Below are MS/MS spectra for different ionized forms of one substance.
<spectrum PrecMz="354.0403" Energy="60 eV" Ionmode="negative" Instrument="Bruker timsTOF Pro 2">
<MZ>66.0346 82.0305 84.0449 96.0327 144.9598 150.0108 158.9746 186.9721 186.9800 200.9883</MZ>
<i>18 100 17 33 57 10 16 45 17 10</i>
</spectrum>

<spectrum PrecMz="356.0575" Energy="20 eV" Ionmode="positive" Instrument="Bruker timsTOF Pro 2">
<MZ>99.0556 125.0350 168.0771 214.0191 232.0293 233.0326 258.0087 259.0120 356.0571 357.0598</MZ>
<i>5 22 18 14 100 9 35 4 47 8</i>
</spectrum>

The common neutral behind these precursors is 355.0476 from 354.0403 as [M-H]-; 355.0502 from 356.0575 as [M+H]+.
Question: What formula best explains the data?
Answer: C15H15Cl2N3O3
Question: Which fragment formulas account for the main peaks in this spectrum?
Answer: from the [M+H]+ precursor, 258.0087 C11H10Cl2NO2+; 232.0293 C10H12Cl2NO+; 214.0191 C10H10Cl2N+; 168.0771 C7H10N3O2+; 125.0350 C5H5N2O2+
Question: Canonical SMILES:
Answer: Cc1cc(NC(=O)N2CCOC(c3ccc(Cl)c(Cl)c3)C2)no1
